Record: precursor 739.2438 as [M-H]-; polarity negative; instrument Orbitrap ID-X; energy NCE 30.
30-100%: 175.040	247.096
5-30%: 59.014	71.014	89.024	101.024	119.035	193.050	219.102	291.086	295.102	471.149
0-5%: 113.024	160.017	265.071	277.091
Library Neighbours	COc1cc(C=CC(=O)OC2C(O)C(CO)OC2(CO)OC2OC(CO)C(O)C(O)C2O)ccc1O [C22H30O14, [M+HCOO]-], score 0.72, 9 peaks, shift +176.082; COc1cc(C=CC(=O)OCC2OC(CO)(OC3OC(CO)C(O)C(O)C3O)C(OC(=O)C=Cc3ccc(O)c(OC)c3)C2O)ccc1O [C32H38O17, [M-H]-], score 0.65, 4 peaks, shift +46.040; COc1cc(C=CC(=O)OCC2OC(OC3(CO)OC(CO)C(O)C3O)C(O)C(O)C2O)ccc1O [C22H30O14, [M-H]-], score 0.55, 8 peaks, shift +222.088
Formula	C34H44O18
Fragments	295.102 C11H19O9-; 247.096 C14H15O4-; 219.102 C13H15O3-; 193.050 C10H9O4-; 175.040 C10H7O3-
Groups	ester; phenol; alcohol; methoxy; glycoside; benzene ring
Smiles	COc1cc(C=CC(=O)OC(C)(C)C(OC2OC(CO)C(O)C(O)C2O)C(=O)OCc2ccc(OC3OC(CO)C(O)C(O)C3O)cc2)ccc1O
